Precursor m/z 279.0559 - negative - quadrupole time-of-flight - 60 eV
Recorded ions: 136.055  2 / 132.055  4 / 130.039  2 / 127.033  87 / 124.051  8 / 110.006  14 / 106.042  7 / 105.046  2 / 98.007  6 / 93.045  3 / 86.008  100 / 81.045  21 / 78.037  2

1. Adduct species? [M-H]-
2. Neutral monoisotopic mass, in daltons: 280.0630
3. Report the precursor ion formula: C11H11N4O3S-
4. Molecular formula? C11H12N4O3S
5. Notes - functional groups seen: carboxylic acid; amide; pyrazole; thiazole
6. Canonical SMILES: c1sc(CCNC(=O)c2cc(C)[nH]n2)nc1C(=O)O
